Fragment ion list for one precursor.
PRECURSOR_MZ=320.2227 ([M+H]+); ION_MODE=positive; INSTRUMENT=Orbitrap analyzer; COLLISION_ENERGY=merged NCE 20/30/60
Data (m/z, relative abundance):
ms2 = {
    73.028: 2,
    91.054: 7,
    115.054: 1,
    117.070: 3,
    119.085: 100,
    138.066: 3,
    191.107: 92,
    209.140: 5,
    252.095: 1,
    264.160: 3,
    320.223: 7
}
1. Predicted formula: C19H29NO3
2. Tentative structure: O1CCOC1c1cc(C)c(CNC2CCOC(C)(C)C2)cc1C
